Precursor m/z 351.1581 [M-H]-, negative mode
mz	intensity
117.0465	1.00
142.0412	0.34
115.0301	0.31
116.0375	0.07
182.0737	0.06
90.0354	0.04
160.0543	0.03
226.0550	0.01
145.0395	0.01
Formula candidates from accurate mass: C16H29ClO6 (+0.3 ppm), C18H20N6O2 (+1.7 ppm), C23H25FS (-2.1 ppm), C10H21FN8O5 (+9.9 ppm); 59 CHNOPSFCl formulas within 10 ppm. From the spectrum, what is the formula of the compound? C18H20N6O2. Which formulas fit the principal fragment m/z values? 142.0412 C8H4N3-, 117.0465 C7H5N2-, 115.0301 C7H3N2-. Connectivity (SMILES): C1(c2nccn2C)C(NC(=O)c2cccc3cn[nH]c23)CCC(=O)N1C. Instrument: Bruker timsTOF Pro 2. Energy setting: 60 eV. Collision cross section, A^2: 184.6.
